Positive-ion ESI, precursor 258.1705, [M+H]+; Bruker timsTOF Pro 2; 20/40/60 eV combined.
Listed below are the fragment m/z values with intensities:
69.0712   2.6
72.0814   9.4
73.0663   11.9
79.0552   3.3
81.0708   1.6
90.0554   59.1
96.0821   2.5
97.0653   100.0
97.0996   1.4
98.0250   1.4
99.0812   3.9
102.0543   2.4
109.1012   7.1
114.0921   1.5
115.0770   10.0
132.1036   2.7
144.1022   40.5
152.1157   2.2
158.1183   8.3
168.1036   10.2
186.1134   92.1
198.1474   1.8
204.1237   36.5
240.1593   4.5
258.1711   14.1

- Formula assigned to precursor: C13H24NO4+
- Write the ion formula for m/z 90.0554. C3H8NO2+
- From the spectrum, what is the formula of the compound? C13H23NO4
- How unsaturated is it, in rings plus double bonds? 3
- Anyone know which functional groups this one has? carboxylic acid, amide
- Propose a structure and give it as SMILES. CCC(C)(CC(=O)O)NC(=O)C(C)OCC1CC1
